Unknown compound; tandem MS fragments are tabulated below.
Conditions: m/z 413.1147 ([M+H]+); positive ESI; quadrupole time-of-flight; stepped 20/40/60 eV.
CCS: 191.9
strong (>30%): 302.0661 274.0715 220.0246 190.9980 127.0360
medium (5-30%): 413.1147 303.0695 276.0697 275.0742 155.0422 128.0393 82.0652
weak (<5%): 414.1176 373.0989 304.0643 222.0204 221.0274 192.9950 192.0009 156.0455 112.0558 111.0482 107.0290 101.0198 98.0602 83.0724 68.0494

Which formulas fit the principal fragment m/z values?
302.0661 C13H14F2NO3S+; 112.0558 C6H7FN+; 82.0652 C5H8N+
To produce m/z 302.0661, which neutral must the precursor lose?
C6H6FN
Top-ranked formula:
C19H19F3N2O3S
Calculate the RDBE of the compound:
10
Moieties:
amide; sulfonamide; benzene ring; piperidine; aryl fluoride
Proposed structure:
O=C(Nc1ccc(F)cc1)C1CCN(S(=O)(=O)c2ccc(C(F)F)cc2)CC1
